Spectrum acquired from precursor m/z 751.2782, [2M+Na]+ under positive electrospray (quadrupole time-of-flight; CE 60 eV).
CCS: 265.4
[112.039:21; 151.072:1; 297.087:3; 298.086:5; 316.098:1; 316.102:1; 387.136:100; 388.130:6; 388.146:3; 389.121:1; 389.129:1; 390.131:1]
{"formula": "C18H24N2O4S", "smiles": "CC(OC(=O)c1c(NC(=O)C2CCCCC2)sc2c1CCC2)C(N)=O"}
